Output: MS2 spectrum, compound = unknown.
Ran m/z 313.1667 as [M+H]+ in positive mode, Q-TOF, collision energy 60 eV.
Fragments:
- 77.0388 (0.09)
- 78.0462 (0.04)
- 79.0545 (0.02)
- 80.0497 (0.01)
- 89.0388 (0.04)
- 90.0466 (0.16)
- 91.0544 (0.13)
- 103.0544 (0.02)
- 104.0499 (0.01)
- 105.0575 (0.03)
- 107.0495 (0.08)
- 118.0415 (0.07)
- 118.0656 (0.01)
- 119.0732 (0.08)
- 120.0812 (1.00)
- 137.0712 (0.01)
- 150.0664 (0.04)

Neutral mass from [M+H]+: 313.1667 - 1.0073 = 312.1594 Da.
Candidates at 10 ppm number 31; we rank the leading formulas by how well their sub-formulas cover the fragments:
C14H21FN4O3 -1.1 ppm, 100%
C17H20N4O2 +2.6 ppm, 100%
C10H17FN10O +7.5 ppm, 100%
C14H24N4O2S -8.2 ppm, 100%
C15H25N2O3P -2.7 ppm, 98%
Candidate C17H20N4O2 preferred (+2.6 ppm, RDBE 10); candidates such as C14H21FN4O3 achieve the same coverage only with more heteroatom kinds.
Which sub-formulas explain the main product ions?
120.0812 C8H10N+, loss of C9H11N3O2
119.0732 C8H9N+, loss of C9H12N3O2
118.0415 C6H4N3+, loss of C11H17NO2
107.0495 C7H7O+, loss of C10H14N4O
91.0544 C7H7+, loss of C10H14N4O2; benzyl/tropylium
90.0466 C7H6+, loss of C10H15N4O2
89.0388 C7H5+, loss of C10H16N4O2
78.0462 C6H6+, loss of C11H15N4O2
77.0388 C6H5+, loss of C11H16N4O2; phenyl
All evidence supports C17H20N4O2 with the connectivity CNC(=O)c1ccc(CN(c2nccc(OC)n2)C2CC2)cc1.
